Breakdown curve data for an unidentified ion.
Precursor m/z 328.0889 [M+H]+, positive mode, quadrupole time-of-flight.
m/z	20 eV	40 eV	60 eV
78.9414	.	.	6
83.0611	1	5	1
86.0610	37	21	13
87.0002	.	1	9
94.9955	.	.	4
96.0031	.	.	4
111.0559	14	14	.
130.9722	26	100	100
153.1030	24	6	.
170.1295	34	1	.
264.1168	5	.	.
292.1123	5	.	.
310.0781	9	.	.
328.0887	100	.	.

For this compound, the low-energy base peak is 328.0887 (C14H19ClN3O2S+) and the high-energy base peak is 130.9722 (C5H4ClS+).
1. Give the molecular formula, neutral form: C14H18ClN3O2S
2. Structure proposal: o1nc(C(C)C)nc1CCCNC(=O)Cc1ccc(Cl)s1
